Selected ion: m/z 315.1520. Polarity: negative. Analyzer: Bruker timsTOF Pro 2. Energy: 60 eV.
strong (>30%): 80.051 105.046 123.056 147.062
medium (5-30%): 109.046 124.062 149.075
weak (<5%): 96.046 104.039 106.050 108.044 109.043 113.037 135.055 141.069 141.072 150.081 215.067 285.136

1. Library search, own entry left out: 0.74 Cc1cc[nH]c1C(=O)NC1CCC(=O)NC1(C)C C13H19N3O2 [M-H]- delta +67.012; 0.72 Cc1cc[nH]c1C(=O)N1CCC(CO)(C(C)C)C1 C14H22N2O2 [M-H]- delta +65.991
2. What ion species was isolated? [M-H]-
3. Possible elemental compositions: C11H21FN8S (-0.4 ppm), C18H21FN2O2 (+1.8 ppm), C10H20N8O4 (-4.7 ppm), C18H24N2OS (-5.2 ppm); 33 CHNOPSFCl formulas within 10 ppm
4. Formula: C18H21FN2O2
5. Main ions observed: 147.062 C10H8F-, 123.056 C6H7N2O-, 80.051 C5H6N-
6. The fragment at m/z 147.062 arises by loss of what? C8H12N2O2
7. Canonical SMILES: Cc1cc[nH]c1C(=O)N1CCC(CO)(Cc2ccc(F)cc2)C1
8. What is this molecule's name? {3-[(4-fluorophenyl)methyl]-1-(3-methyl-1H-pyrrole-2-carbonyl)pyrrolidin-3-yl}methanol
